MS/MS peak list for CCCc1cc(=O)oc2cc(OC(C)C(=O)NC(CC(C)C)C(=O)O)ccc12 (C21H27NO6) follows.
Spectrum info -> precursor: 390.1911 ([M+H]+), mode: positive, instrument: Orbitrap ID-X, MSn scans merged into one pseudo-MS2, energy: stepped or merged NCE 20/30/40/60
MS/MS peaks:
Intense [> 30 %]: 86.096 [C5H12N+] 131.085 [C10H11+] 189.055 [C11H9O3+] 205.086 [C12H13O3+] 231.101 [C14H15O3+] 344.185 [C20H26NO4+] | Moderate [5–30 %]: 91.054 112.112 [C7H14N+] 115.054 [C9H7+] 133.065 [C9H9O+] 203.107 [C13H15O2+] 390.191 [C21H28NO6+]
